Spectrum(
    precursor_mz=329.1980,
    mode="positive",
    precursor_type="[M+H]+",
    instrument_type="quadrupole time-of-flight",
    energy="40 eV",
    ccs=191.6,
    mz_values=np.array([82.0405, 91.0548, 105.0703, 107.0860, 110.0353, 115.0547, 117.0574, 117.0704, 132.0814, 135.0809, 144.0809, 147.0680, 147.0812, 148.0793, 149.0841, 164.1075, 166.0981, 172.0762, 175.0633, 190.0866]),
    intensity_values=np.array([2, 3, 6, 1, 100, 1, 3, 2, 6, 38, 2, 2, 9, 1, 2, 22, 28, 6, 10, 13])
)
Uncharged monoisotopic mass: 328.1899. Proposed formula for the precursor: C18H25N4O2+. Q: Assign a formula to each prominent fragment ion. 190.0866 C11H12NO2+, 166.0981 C8H12N3O+, 164.1075 C10H14NO+, 135.0809 C9H11O+, 110.0353 C4H4N3O+. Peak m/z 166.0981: C8H12N3O+. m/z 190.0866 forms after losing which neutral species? C7H13N3. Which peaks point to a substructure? 91.0548 = benzyl/tropylium. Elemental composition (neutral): C18H24N4O2. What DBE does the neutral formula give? 9. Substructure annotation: methoxy; urea; benzene ring; pyrazole. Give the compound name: 5-methoxy-N-[1-(2-methylpropyl)-1H-pyrazol-4-yl]-1,2,3,4-tetrahydroisoquinoline-2-carboxamide. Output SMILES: COc1cccc2c1CCN(C(=O)Nc1cnn(CC(C)C)c1)C2.
